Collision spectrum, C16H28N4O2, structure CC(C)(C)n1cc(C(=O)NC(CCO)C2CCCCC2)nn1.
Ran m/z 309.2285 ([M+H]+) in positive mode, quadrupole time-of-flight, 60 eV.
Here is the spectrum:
mass/charge	norm. int.
68.0144	7
77.0398	13
79.0554	41
81.0710	100
91.0553	6
93.0708	9
95.0865	44
96.0201	46
